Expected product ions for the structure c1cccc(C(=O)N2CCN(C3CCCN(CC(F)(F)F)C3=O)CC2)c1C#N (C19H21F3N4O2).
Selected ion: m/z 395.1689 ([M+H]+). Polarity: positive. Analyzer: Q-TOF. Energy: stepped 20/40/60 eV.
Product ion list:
102.0342: 7 C7H4N+; 110.0215: 3 C3H3F3N+; 130.0297: 33; 152.0688: 24 C6H9F3N+; 154.0842: 3 C6H11F3N+; 173.0715: 7 C10H9N2O+; 199.0872: 13; 223.1060: 2 C9H14F3N2O+; 268.1447: 21 C16H18N3O+; 352.1275: 3 C17H17F3N3O2+; 367.1746: 3 C18H22F3N4O+; 395.1697: 100 C19H22F3N4O2+
